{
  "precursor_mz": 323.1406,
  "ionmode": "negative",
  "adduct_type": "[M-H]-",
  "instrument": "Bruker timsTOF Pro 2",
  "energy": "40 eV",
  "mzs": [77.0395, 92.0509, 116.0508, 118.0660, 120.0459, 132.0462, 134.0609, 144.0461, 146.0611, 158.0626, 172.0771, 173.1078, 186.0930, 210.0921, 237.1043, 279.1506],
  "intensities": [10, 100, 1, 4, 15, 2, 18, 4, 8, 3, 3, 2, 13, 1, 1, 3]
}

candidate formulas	C19H20N2O3 (+1.5 ppm), C16H24ClF3O (+3.4 ppm), C17H17FN6 (-6.2 ppm), C14H26FO5P (-7.1 ppm), C12H25N2O6P (+8.8 ppm); 42 CHNOPSFCl formulas within 10 ppm
formula	C19H20N2O3
precursor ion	C19H19N2O3-
smiles	O=C(O)c1cccc(C(=O)N2CCCC(Nc3ccccc3)C2)c1
